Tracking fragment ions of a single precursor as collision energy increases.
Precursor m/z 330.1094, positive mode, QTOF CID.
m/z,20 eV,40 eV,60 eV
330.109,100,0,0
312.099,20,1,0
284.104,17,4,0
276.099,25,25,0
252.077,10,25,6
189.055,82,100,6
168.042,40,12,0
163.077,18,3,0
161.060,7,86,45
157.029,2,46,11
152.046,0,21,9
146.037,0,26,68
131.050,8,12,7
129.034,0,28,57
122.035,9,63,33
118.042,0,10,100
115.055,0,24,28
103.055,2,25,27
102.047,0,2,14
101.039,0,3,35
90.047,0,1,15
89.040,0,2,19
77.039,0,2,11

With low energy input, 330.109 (C16H16N3O5+) is the prominent product ion; with high energy input, 118.042 (C6H4N3+) is.
Adduct:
[M+H]+
Top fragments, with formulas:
312.099 C16H14N3O4+; 284.104 C15H14N3O3+; 252.077 C14H10N3O2+; 189.055 C11H9O3+; 168.042 C6H6N3O3+; 163.077 C10H11O2+; 161.060 C10H9O2+; 157.029 C10H5O2+
Elemental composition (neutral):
C16H15N3O5
What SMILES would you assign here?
C(=O)(O)Cn1ccc(NC(=O)C2=Cc3cccc(OC)c3OC2)n1
Known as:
2-[3-(8-methoxy-2H-chromene-3-amido)-1H-pyrazol-1-yl]acetic acid
